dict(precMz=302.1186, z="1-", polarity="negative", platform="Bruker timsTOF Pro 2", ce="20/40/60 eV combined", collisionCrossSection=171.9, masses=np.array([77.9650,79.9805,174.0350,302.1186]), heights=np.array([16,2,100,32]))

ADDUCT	[M-H]-
CANDIDATE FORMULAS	C12H21N3O4S (+2.0 ppm), C14H23Cl2N3 (-3.4 ppm), C7H19F2N7O2S (-10.0 ppm); 39 CHNOPSFCl formulas within 10 ppm
FORMULA	C12H21N3O4S
FRAGMENTS	174.0350 C5H8N3O2S-, 77.9650 NO2S-
SMILES	Cc1cnn(C)c1S(=O)(=O)NC(CC(=O)O)C(C)(C)C
